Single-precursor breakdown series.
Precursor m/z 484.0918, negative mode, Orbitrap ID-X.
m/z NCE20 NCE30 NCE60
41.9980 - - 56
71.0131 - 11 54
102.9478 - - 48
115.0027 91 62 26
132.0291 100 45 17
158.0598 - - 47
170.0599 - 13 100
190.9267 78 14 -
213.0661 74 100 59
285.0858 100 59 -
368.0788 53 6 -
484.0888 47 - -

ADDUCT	[M-H]-
FRAGMENTS	213.0661 C12H9N2O2-; 41.9980 CNO-
FORMULA	C23H20ClN3O7
SMILES	O=C(O)CC(NC(=O)C(Cc1cc(=O)[nH]c2ccccc12)NC(=O)c1ccc(Cl)cc1)C(=O)O
